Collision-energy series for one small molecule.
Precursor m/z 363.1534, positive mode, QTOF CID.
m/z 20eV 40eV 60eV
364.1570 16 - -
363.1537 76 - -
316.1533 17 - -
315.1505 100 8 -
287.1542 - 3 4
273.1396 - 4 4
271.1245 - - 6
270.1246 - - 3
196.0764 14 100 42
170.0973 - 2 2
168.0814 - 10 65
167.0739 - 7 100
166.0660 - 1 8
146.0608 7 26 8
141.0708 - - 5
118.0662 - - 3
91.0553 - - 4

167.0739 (C12H9N+) becomes the base peak at high energy, while 315.1505 (C21H19N2O+) holds that role at low energy.
adduct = [M+H]+
fragments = 315.1505 C21H19N2O+, 196.0764 C13H10NO+, 168.0814 C12H10N+, 167.0739 C12H9N+, 146.0608 C9H8NO+
formula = C22H22N2OS
smiles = CSCc1cccc(NC(=O)c2cccc(-c3ccccn3)c2C)c1C
